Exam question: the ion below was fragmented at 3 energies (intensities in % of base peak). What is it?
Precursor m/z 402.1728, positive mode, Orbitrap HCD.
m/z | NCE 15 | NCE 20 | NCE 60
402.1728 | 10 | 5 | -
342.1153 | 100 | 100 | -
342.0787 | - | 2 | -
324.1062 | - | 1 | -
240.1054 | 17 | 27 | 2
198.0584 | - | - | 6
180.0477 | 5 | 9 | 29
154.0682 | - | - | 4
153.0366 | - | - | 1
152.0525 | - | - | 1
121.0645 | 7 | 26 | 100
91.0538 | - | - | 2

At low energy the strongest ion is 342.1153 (C19H20NO3S+), but at high energy 121.0645 (C8H9O+) outgrows it.
1. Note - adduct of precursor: [M+H]+
2. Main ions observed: 342.1153 C19H20NO3S+; 240.1054 C12H18NO2S+; 180.0477 C9H10NOS+; 121.0645 C8H9O+
3. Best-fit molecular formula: C22H27NO4S
4. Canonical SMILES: O=C(OCCC)c1c(NC(=O)CCc2ccc(OC)cc2)sc2c1CCCC2
5. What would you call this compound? propyl 2-{[3-(4-methoxyphenyl)propanoyl]amino}-4,5,6,7-tetrahydro-1-benzothiophene-3-carboxylate
